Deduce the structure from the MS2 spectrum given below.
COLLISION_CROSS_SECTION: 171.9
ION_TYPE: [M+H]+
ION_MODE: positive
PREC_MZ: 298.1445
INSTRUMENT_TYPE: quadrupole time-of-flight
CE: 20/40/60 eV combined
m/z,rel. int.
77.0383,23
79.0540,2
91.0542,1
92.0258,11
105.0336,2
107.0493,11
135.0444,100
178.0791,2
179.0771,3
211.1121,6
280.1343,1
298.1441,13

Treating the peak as [M+H]+ leaves a neutral of 298.1445 - 1.0073 = 297.1372 Da.
The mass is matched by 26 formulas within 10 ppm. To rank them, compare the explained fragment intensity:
C11H16FN7O2 +7.6 ppm, 98%
C18H19NO3 +2.5 ppm, 97%
C13H20ClN5O +5.3 ppm, 97%
Result: C18H19NO3 (+2.5 ppm, RDBE 10). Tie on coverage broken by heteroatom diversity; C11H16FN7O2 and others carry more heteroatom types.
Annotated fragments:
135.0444 C8H7O2+, loss of C10H13NO; methylenedioxybenzyl or methoxybenzoyl
107.0493 C7H7O+, loss of C11H13NO2
92.0258 C6H4O+, loss of C12H16NO2
77.0383 C6H5+, loss of C12H15NO3; phenyl
The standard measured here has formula C18H19NO3 and structure COc1ccc(C(=O)N2CCOC(c3ccccc3)C2)cc1.
